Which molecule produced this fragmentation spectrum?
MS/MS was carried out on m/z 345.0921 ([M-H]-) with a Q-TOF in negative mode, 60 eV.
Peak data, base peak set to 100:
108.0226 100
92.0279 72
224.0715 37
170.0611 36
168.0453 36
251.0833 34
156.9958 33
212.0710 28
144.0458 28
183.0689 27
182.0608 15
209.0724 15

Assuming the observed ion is [M-H]-, M is 345.0921 + 1.0073 = 346.0994 Da.
92 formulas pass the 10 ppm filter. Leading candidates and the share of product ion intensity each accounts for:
C16H16FN4O2P -0.3 ppm, 100%
C17H18N2O4S +1.9 ppm, 100%
C13H17F2N4O3P -3.6 ppm, 97%
Tied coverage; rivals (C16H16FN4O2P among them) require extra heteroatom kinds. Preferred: C17H18N2O4S, +1.9 ppm, RDBE 10.
Fragment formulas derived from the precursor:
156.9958 C6H5O3S-, loss of C11H12N2O
144.0458 C9H6NO-, loss of C8H11NO3S
92.0279 C6H4O-, loss of C11H13N2O3S
Verdict: c1c(NS(=O)(=O)c2ccc(OCC)cc2)ccc2c1CCC(=O)N2 (formula C17H18N2O4S).
